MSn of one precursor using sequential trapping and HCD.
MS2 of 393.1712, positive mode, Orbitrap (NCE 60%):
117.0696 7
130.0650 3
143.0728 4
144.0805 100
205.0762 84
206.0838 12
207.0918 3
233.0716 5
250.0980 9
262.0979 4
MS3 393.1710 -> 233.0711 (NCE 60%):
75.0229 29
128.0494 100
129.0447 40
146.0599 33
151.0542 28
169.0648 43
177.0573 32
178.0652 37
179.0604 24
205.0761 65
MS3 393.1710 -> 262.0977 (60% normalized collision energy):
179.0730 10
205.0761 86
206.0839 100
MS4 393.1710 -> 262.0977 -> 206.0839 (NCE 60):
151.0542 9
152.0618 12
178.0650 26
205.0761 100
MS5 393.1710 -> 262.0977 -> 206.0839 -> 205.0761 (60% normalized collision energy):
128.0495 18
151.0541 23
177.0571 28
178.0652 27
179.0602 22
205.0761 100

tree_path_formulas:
C25H21N4O+ -(C10H12N2)-> C15H9N2O+
C25H21N4O+ -(C9H9N)-> C16H12N3O+ -(C2H2NO)-> C14H10N2+ -(H)-> C14H9N2+
1. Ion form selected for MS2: [M+H]+
2. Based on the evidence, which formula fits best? C25H20N4O
3. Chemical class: Quinoline carboxamides
4. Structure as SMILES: c12ccccc1[nH]cc2CCNC(=O)c1cc(-c2cccnc2)nc2ccccc12
